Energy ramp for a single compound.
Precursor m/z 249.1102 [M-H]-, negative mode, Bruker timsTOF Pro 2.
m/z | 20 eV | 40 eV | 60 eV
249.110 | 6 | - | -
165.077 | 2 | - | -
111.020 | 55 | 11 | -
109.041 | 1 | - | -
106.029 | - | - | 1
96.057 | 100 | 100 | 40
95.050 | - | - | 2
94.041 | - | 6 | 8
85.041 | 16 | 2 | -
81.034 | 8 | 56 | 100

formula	C10H14N6O2
smiles	n1ccc(NC(=O)NC(C)c2nc(C)no2)n1C
